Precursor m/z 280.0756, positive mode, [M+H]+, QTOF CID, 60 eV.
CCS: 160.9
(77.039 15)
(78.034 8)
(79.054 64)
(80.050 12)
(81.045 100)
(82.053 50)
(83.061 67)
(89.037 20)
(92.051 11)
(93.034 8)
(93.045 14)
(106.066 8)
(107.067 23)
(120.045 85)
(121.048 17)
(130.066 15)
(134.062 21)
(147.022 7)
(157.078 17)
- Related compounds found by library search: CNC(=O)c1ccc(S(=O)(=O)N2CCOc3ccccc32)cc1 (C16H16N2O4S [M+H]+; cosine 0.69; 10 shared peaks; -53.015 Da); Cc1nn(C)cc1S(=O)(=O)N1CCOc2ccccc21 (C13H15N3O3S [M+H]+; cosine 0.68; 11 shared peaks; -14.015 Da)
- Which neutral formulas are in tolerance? C12H13N3O3S (+2.0 ppm), C7H8F3N7O2 (-3.0 ppm), C10H18NO4PS (-3.9 ppm), C11H18ClNO3S (-4.5 ppm), C12H10FN3O4 (+10.0 ppm); 39 CHNOPSFCl formulas within 10 ppm
- Based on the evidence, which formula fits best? C12H13N3O3S
- Major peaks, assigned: 120.045 C7H6NO+; 83.061 C4H7N2+; 81.045 C4H5N2+
- Informative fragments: 77.039 = phenyl
- Which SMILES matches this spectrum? Cc1[nH]ncc1S(=O)(=O)N1CCOc2ccccc21
